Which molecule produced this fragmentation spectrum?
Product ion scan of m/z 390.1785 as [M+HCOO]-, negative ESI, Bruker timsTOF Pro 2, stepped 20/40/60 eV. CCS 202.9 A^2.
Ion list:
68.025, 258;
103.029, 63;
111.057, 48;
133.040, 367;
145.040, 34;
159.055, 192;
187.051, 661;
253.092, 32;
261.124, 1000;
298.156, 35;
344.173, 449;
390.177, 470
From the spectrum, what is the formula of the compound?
C17H23N5O3
Resolved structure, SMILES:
CC(C)COc1ncccc1C(=O)N1CCC(O)(Cn2ccnn2)C1
